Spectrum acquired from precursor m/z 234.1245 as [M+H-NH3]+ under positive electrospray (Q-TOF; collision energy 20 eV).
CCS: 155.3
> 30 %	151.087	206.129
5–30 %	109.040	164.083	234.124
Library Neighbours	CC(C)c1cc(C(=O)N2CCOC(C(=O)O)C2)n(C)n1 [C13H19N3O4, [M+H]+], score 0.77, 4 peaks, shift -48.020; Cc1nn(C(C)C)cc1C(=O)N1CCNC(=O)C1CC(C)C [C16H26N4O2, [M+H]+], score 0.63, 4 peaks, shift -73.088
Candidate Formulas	C12H18N4O2 (+3.2 ppm), C11H23ClN2O2 (-4.1 ppm), C7H19ClN8 (+6.6 ppm), C11H22O6 (+8.5 ppm); 7 CHNOPSFCl formulas within 10 ppm
Formula	C12H18N4O2
Fragments	206.129 C11H16N3O+, 164.083 C8H10N3O+, 151.087 C8H11N2O+, 109.040 C5H5N2O+
Rdbe	6
Smiles	Cc1c(C(=O)NC2(C(N)=O)CC2)cnn1C(C)C
